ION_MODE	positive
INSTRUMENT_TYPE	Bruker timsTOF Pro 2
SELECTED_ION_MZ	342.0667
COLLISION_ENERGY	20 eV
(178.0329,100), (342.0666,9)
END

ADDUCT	[M+H]+
CANDIDATE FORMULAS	C12H12FN5O4S (+0.1 ppm), C8H16F4N3O3PS (+2.4 ppm), C13H13F5NO2P (-2.9 ppm), C15H11N5O3S (+3.4 ppm); 102 CHNOPSFCl formulas within 10 ppm
FORMULA	C15H11N5O3S
FRAGMENTS	178.0329 C9H8NOS+
SMILES	n1(Cc2nc(-c3cccs3)oc2C)c(-c2cnccn2)noc1=O
